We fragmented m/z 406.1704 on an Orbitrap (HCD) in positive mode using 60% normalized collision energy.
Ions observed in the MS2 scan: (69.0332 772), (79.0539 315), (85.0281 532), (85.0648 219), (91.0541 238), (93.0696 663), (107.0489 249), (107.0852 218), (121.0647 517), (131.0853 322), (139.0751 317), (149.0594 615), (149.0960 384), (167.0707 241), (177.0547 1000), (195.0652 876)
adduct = [M+NH4]+
neutral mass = 388.1369
precursor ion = C17H28NO10+
formula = C17H24O10
rdbe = 6
class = Terpene glycosides
np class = Terpenoids > Monoterpenoids
name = Verbenalin
smiles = O=C1CC(C)C2C(OC3OC(CO)C(O)C(O)C3O)OC=C(C(=O)OC)C12
main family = Verbenaceae
